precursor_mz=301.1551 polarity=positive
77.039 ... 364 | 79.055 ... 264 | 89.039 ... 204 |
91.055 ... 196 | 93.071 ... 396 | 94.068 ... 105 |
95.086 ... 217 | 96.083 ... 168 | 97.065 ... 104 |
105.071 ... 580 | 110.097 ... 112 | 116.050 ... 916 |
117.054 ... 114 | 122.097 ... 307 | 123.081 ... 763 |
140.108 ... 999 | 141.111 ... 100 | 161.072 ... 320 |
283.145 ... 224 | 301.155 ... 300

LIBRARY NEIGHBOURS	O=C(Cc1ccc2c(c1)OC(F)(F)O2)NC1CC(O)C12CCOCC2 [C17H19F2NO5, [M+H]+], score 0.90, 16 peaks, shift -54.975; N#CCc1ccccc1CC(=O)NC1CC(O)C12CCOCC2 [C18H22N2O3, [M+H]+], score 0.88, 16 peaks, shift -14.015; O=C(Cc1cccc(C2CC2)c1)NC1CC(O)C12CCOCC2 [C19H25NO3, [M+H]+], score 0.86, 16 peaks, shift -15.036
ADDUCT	[M+H]+
FORMULA	C17H20N2O3
SMILES	N#Cc1cccc(CC(=O)NC2CC(O)C23CCOCC3)c1
INSTRUMENT	Bruker timsTOF Pro 2
COLLISION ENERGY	stepped 20/40/60 eV
CCS	173.2
